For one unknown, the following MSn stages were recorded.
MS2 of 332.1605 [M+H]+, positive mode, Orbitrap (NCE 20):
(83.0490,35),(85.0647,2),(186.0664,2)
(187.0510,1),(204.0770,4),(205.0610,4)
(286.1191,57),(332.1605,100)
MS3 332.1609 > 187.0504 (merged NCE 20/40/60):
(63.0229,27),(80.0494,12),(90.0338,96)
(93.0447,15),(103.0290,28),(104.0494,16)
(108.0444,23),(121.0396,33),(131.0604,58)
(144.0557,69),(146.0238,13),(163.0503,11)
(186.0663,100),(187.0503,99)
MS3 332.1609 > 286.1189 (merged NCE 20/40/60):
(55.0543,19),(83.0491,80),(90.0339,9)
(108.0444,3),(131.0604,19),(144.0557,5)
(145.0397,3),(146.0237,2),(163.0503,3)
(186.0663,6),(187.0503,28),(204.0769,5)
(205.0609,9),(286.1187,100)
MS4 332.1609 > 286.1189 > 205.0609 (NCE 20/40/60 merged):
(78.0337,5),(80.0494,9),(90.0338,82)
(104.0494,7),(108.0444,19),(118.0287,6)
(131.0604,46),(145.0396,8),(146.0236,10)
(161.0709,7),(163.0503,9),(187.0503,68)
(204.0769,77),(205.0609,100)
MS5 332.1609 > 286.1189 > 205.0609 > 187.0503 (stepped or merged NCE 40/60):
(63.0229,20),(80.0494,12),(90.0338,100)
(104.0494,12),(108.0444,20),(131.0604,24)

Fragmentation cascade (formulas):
C17H22N3O4+ -(C7H15NO2)-> C10H7N2O2+
C17H22N3O4+ -(C2H6O)-> C15H16N3O3+
Formula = C17H21N3O4
Smiles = O=c1cc(C)nc2c(C(=O)NC3CCOCC3OCC)cccn12
